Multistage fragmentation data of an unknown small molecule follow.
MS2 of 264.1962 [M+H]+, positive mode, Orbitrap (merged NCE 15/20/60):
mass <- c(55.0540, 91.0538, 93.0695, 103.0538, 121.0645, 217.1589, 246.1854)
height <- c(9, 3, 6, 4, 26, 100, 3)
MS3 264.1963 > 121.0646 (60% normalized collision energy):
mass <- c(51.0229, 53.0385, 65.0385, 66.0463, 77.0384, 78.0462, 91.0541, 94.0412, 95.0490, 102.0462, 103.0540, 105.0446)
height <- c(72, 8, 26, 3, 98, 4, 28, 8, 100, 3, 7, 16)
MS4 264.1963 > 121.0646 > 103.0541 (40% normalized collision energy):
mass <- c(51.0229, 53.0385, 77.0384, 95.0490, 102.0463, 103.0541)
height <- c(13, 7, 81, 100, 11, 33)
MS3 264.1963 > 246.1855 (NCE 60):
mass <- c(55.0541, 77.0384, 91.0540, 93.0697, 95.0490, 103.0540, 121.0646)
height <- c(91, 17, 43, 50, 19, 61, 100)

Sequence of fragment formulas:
C16H26NO2+ -(C8H17NO)-> C8H9O+ -(H2O)-> C8H7+
C16H26NO2+ -(H2O)-> C16H24NO+
Elemental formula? C16H25NO2. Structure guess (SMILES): NCCC(O)c1cccc(OCC2CCCCC2)c1. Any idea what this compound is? Emixustat.
